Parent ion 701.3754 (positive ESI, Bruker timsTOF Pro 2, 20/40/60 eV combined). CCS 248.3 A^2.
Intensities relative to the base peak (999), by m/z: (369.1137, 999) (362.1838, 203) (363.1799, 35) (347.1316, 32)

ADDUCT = [2M+Na]+
NEUTRAL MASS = 339.1947
FORMULA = C20H25N3O2
